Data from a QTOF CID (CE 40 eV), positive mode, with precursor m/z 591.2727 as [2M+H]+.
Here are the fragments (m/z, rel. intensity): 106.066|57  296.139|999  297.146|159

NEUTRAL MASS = 295.1321
FORMULA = C17H17N3O2
FRAGMENTS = 296.139 C17H18N3O2+, 106.066 C7H8N+
SMILES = CC(C(=O)Nc1ccc2c(c1)NC(=O)CC2)c1cccnc1
